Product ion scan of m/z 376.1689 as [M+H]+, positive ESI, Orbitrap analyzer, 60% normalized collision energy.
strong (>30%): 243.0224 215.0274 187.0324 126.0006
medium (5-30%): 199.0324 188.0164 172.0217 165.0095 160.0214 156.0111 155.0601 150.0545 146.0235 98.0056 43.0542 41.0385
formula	C19H25N3O3S
smiles	CCCN(CCC)C(=O)c1ccc(NC(=O)c2scnc2COC)cc1
